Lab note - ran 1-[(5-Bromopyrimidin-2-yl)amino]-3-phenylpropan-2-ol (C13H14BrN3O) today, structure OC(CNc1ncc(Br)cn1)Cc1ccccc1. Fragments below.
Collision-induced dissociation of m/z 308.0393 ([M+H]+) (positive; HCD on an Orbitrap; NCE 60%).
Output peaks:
STRONG (30-100%) at m/z 185.9662 [C5H5BrN3+]	91.0539 [C7H7+].
MEDIUM (5-30%) at m/z 173.9663 [C4H5BrN3+]	117.0697 [C9H9+]	115.0540 [C9H7+]	107.0475 [C5H5N3+].
WEAK (0-5%) at m/z 174.9503	158.9551 [C4H4BrN2+]	95.0475 [C4H5N3+]	65.0383.
